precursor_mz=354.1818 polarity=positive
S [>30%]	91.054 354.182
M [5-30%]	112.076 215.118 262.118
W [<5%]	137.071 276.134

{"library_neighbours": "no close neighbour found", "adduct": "[M+H]+", "neutral_mass": "353.1739", "candidate_formulas": "C20H23N3O3 (+1.6 ppm), C15H23F4N3O2 (+5.3 ppm), C8H20F5N9O (+9.7 ppm); 48 CHNOPSFCl formulas within 10 ppm", "formula": "C20H23N3O3", "precursor_ion": "C20H24N3O3+", "fragments": "262.118 C13H16N3O3+; 215.118 C13H15N2O+; 112.076 C6H10NO+; 91.054 C7H7+", "diagnostic_ions": "91.054 = benzyl/tropylium", "smiles": "CN1C(=O)CCCC1C(=O)NCc1ccnc(OCc2ccccc2)c1", "name": "N-{[2-(benzyloxy)pyridin-4-yl]methyl}-1-methyl-6-oxopiperidine-2-carboxamide", "instrument": "Bruker timsTOF Pro 2", "collision_energy": "20 eV", "ccs": "187.0"}
